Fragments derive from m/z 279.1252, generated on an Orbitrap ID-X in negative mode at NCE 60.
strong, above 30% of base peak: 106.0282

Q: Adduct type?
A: [M-H]-
Q: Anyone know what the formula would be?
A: C16H16N4O
Q: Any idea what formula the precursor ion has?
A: C16H15N4O-
Q: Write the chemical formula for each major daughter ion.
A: 106.0282 C4H2N4-
Q: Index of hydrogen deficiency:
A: 11
Q: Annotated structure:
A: c1(NC(=O)C2CCc3ccccc3C2)nn(C)cc1C#N
